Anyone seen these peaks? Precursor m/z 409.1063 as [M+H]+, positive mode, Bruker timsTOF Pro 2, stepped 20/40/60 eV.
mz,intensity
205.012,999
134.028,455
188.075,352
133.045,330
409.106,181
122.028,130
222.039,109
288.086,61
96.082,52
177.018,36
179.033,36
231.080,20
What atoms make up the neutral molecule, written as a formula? C19H21FN2O3S2
Give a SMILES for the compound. O=C(NC(CN1CCCS1(=O)=O)C1CC1)c1ccc(-c2ccccc2F)s1
